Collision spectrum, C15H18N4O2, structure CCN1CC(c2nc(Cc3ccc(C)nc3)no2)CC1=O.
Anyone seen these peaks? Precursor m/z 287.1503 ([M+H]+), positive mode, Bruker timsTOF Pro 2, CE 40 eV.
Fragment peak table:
77.0393 (13, C6H5+), 79.0549 (12), 84.0451 (15, C4H6NO+), 106.0658 (100, C7H8N+), 107.0731 (41, C7H9N+), 112.0763 (24, C6H10NO+), 121.0767 (4), 133.0764 (33), 148.0875 (25, C8H10N3+), 149.0715 (18, C8H9N2O+), 202.0975 (6, C11H12N3O+), 287.1511 (14, C15H19N4O2+)
